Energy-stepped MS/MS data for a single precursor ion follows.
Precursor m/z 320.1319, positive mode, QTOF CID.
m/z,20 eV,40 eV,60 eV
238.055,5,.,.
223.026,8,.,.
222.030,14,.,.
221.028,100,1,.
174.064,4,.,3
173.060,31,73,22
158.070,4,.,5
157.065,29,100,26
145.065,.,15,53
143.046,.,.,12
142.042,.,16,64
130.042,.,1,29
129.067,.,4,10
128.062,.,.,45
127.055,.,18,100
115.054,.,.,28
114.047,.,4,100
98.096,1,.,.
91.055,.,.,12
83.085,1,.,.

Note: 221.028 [C11H9O3S+] is the top peak at low CE, replaced by 114.047 [C9H6+] once the energy is high.
Which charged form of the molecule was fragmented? [M+H]+. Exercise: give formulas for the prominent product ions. 221.028 C11H9O3S+, 157.065 C11H9O+, 145.065 C10H9O+, 142.042 C10H6O+, 127.055 C10H7+, 114.047 C9H6+. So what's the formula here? C17H21NO3S. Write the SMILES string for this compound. COc1ccc(S(=O)(=O)NC2CCCCC2)c2ccccc12.
